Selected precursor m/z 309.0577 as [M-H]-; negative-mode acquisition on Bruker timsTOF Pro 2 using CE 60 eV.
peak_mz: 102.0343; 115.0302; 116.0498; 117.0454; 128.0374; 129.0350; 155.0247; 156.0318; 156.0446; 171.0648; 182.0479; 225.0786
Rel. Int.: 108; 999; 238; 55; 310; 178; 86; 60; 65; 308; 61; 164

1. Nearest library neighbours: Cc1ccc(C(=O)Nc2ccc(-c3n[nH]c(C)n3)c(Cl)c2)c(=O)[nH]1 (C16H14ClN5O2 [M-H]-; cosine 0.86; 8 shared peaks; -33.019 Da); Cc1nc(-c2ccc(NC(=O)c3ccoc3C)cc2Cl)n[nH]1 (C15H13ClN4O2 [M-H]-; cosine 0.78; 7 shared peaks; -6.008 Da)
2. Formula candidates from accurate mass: C13H15ClN4OS (-1.7 ppm), C8H18ClF2N2O4P (-3.6 ppm), C13H12ClFN4O2 (+5.5 ppm), C11H20ClN2O2PS (-7.1 ppm), C12H20FO2PS2 (+7.5 ppm); 73 CHNOPSFCl formulas within 10 ppm
3. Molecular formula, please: C13H15ClN4OS
4. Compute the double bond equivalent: 8
5. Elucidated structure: CSC(C)C(=O)Nc1ccc(-c2n[nH]c(C)n2)c(Cl)c1
